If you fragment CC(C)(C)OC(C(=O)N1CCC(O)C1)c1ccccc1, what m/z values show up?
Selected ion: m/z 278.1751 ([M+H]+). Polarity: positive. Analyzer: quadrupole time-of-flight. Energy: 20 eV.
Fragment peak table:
Abundant (30-100%): 176.108, 204.103
Less abundant (5-30%): 222.113
